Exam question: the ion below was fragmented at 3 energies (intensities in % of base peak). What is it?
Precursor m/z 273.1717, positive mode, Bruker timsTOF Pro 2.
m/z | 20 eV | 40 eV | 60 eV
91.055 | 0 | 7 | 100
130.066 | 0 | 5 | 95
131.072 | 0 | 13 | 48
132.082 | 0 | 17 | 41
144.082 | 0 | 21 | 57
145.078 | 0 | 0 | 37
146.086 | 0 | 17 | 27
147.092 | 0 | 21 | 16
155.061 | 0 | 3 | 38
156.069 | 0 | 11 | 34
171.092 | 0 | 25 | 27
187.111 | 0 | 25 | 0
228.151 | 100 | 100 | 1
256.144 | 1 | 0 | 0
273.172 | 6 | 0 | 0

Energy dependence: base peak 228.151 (C14H18N3+) at low CE -> 91.055 (C7H7+) at high CE.
Question: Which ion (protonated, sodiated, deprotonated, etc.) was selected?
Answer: [M+H]+
Question: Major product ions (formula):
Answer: 228.151 C14H18N3+, 171.092 C11H11N2+, 156.069 C10H8N2+, 155.061 C10H7N2+, 91.055 C7H7+
Question: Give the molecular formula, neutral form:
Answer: C15H20N4O
Question: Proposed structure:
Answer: c1(-n2nc(NC(CC)C(N)=O)cc2C)ccc(C)cc1
